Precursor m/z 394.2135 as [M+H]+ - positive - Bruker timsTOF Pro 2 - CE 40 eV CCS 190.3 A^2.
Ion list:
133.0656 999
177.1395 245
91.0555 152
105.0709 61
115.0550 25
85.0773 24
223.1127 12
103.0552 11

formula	C23H27N3O3
smiles	C(=O)(CNC(=O)C1OCCc2ccccc21)N1CCN(Cc2ccccc2)CC1
